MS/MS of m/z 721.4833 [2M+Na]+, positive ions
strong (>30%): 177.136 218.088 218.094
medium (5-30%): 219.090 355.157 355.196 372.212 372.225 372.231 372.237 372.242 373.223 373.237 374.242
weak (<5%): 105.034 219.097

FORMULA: C18H31N5O2
SMILES: n1oc(CCCNC(=O)N2CCCC3CN(C)CCC32)nc1C(C)C
INSTRUMENT: Bruker timsTOF Pro 2
COLLISION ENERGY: 60 eV
CCS: 266.8
